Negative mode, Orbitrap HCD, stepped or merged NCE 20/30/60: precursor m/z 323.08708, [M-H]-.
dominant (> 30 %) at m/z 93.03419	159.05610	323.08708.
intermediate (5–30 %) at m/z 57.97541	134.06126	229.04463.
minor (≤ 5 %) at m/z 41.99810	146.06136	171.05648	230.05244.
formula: C18H16N2O2S
smiles: Cc1ccc(C(=O)Nc2nc(COc3ccccc3)cs2)cc1
